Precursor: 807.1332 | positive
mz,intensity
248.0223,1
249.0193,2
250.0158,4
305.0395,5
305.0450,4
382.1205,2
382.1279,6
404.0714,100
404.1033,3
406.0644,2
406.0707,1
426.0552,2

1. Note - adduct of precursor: [2M+H]+
2. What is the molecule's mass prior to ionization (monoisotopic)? 403.0636
3. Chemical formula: C16H16F3N3O2S2
4. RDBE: 9
5. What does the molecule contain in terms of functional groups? amide; thioether; thiophene; trifluoromethyl
6. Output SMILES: O=C(CNC(=O)c1c(-n2cccc2)sc2c1CCSC2)NCC(F)(F)F
7. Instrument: Bruker timsTOF Pro 2
8. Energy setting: 20 eV
9. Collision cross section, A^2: 250.4
